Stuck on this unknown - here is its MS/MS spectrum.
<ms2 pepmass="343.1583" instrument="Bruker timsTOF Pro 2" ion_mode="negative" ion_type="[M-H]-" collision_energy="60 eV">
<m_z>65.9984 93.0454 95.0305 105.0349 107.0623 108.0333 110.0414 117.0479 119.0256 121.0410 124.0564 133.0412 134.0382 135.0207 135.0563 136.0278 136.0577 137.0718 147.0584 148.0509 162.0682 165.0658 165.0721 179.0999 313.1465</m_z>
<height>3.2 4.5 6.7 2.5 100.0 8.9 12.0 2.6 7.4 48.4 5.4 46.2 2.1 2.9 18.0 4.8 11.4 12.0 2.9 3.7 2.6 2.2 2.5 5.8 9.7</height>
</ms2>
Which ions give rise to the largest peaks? 135.0563 C7H7N2O-, 133.0412 C7H5N2O-, 121.0410 C6H5N2O-
m/z 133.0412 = C7H5N2O-
Interpret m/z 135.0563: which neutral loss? C11H13FN2O
Molecular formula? C18H21FN4O2
Any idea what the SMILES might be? O=C(c1c[nH]nc1C1CCOC1)N1CCN(c2ccc(F)cc2)CC1
